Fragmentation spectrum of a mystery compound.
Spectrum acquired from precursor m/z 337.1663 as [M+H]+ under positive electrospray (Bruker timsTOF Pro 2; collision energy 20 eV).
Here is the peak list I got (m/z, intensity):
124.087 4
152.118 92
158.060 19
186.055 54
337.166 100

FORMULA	C19H20N4O2
SMILES	c12ccccc1cc(CC(=O)Nc1cc(C3CCC3)nn1C)c(=O)[nH]2
